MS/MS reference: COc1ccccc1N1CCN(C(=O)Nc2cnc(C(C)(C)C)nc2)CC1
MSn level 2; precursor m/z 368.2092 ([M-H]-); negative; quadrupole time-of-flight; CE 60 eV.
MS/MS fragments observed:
107.0370 (5) = C4H3N4-
134.0619 (14) = C8H8NO-
134.0744 (6) = C7H8N3-
135.0799 (9) = C9H11O-
150.1042 (100) = C8H12N3-
160.0512 (9) = C8H6N3O-
161.0590 (9)
176.0818 (3) = C9H10N3O-
Collision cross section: 206.1
